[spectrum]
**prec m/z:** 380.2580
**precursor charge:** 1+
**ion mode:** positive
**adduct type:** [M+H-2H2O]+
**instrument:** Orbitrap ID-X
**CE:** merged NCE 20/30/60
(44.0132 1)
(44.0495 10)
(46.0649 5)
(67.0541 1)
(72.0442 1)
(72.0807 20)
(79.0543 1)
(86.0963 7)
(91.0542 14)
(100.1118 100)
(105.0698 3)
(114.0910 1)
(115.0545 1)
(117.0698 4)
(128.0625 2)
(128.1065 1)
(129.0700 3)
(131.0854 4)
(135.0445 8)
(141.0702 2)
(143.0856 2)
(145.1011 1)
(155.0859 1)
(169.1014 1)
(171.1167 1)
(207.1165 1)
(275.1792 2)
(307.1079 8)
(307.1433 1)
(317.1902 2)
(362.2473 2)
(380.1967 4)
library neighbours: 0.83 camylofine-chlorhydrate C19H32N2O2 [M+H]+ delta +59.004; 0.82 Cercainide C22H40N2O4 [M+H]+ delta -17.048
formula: C25H37NO4
fragments: 135.0445 C8H7O2+, 100.1118 C6H14N+, 91.0542 C7H7+, 72.0807 C4H10N+, 44.0495 C2H6N+
diagnostic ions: 91.0542 = benzyl/tropylium
rdbe: 8
smiles: CCNC(=O)CCCC=CCC1C(O)CC(O)C1C=CC(O)CCc1ccccc1
name: Bimatoprost
